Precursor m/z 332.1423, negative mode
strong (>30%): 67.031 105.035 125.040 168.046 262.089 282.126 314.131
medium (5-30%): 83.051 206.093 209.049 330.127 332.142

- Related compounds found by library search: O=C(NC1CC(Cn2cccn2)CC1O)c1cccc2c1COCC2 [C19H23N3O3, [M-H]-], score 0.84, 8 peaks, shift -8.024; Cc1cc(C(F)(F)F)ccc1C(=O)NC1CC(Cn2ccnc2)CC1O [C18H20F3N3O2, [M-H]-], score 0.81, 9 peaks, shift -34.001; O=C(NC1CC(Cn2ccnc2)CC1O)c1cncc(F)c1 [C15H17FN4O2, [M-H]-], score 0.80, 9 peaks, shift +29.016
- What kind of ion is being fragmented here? [M-H]-
- Formula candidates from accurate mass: C12H24ClN7S (-2.0 ppm), C17H20FN3O3 (+2.1 ppm), C13H24F4NO2P (+4.5 ppm); 48 CHNOPSFCl formulas within 10 ppm
- Formula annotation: C17H20FN3O3
- Formula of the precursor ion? C17H19FN3O3-
- In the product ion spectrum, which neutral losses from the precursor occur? H2O (water) to 314.131
- 2D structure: O=C(NC1CC(Cn2cccn2)CC1O)c1ccc(CO)c(F)c1
- Which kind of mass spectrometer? Bruker timsTOF Pro 2
- CE: 40 eV
- CCS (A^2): 183.6
